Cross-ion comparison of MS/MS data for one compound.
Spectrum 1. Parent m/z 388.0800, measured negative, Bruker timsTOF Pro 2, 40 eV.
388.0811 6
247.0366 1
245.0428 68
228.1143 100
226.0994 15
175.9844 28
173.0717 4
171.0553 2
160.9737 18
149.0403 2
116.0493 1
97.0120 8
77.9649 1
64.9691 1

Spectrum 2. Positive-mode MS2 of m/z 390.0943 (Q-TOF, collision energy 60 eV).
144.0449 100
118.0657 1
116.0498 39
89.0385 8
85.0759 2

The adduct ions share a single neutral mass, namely 389.0873 from 388.0800 as [M-H]-, 389.0870 from 390.0943 as [M+H]+.
- Neutral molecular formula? C18H19N3O3S2
- For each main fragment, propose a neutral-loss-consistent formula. from the [M-H]- precursor, 228.1143 C13H14N3O-; 226.0994 C13H12N3O-; 175.9844 C5H6NO2S2-; 160.9737 C5H5O2S2-; 97.0120 C5H5S-
- Propose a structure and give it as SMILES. Cc1ccc(S(=O)(=O)N2CCN(C(=O)c3c[nH]c4ccccc34)CC2)s1
